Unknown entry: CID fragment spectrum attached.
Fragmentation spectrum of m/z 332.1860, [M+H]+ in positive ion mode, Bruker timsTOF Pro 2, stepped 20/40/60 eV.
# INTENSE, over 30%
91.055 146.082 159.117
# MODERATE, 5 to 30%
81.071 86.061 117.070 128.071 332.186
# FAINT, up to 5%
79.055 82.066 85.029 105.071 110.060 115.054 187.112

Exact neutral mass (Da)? 331.1784. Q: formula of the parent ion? C19H26NO4+. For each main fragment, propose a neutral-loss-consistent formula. 159.117 C12H15+; 146.082 C6H12NO3+; 91.055 C7H7+. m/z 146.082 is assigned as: C6H12NO3+. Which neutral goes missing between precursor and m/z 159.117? C7H11NO4. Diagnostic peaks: 91.055 = benzyl/tropylium. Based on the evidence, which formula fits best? C19H25NO4. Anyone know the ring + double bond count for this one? 8. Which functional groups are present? carboxylic acid; amide; benzene ring; morpholine. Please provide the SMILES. O=C(O)CC1CN(C(=O)C2CCC(c3ccccc3)CC2)CCO1.
